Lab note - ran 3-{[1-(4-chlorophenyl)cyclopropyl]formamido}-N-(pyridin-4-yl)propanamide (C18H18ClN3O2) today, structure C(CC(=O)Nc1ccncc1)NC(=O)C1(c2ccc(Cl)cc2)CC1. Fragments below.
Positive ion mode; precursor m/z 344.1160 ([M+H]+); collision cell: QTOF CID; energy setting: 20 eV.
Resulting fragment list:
[95.061, 100](C5H7N2+) [149.072, 32](C8H9N2O+) [179.026, 3](C10H8ClO+) [208.053, 3](C11H11ClNO+) [250.063, 11](C13H13ClNO2+) [344.116, 92](C18H19ClN3O2+)
